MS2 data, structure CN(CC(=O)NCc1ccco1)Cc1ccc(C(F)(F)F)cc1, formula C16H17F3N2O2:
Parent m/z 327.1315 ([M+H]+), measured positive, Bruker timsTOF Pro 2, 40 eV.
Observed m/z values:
m/z 81.034 [14] = C5H5O+; 109.045 [3] = C7H6F+; 159.043 [100] = C8H6F3+; 202.084 [15] = C10H11F3N+.
